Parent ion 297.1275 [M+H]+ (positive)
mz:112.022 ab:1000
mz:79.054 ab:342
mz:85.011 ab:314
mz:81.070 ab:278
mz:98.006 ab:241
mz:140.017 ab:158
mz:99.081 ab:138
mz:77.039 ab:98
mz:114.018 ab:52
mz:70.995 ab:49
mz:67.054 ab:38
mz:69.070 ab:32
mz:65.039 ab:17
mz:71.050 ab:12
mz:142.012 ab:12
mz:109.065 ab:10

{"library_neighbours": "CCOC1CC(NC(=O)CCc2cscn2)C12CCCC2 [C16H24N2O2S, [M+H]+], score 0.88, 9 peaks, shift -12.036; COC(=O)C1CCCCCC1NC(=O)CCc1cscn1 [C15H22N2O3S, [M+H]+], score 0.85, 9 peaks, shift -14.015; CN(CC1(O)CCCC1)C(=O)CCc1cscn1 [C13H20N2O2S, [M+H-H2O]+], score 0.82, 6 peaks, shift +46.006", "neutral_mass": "296.1195", "formula": "C14H20N2O3S", "precursor_ion": "C14H21N2O3S+", "groups": "ester, amide, methoxy, thiazole", "smiles": "COC(=O)CC(C)(NC(=O)CCc1cscn1)C1CC1", "instrument": "Bruker timsTOF Pro 2", "collision_energy": "60 eV", "ccs": "169.0"}
